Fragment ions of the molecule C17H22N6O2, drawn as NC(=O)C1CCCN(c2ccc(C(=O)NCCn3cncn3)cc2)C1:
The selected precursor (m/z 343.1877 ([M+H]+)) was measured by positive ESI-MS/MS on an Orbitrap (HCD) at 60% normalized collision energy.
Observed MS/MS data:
mass	Relative intensity %
130.029	3.7
130.065	4.1
132.081	6.7
146.060	3.5
158.060	3.7
158.097	29.7
159.104	11.0
160.112	5.7
173.071	8.5
186.092	36.4
189.103	9.6
201.103	11.5
229.134	40.7
231.113	100.0
258.135	6.1
274.156	6.6
